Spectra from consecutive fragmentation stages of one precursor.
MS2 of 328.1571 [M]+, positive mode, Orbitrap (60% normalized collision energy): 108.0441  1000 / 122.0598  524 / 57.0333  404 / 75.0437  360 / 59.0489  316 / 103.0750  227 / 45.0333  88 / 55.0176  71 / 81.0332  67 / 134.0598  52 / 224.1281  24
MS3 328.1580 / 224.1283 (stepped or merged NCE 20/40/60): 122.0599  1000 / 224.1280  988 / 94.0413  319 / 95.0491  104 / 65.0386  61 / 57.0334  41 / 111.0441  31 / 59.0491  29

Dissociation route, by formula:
C16H26NO4S+, minus C4H8OS gives C12H18NO3+
1. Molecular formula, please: C16H26NO4S+
2. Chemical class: Benzenoids > Phenol ethers
3. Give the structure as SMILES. c1cc(OCC(O)COCC)ccc1NC(=O)CC[S+](C)C
4. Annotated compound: Suplatast
